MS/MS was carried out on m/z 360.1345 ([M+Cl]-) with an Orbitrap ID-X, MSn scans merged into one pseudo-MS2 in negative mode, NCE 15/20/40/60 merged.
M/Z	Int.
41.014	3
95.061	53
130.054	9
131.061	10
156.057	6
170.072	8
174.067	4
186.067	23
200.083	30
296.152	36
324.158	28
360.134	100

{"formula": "C16H19N7O", "neutral_losses": "ClH (hydrogen chloride) to 324.158", "groups": "amide; benzene ring; pyrazole", "smiles": "Cc1cc(C)n(CCNC(=O)c2ccc(C)c(-n3cnnn3)c2)n1", "name": "EiM08-40251"}
